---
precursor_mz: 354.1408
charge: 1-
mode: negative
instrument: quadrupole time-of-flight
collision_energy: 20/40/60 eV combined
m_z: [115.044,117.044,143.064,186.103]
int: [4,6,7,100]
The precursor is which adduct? [M-H]-
Candidate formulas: C10H23ClFN9S (+3.1 ppm), C18H21N5OS (+3.9 ppm), C13H27FN3O3PS (-3.9 ppm), C20H19F2N3O (-4.3 ppm); 57 CHNOPSFCl formulas within 10 ppm
Deduce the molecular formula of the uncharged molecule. C18H21N5OS
Peak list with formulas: 186.103 C11H12N3-, 143.064 C6H11N2S-, 117.044 C7H5N2-
Compound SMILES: Cc1nc(C)c(CNC(=O)N2CCN(c3ccccc3C#N)CC2)s1
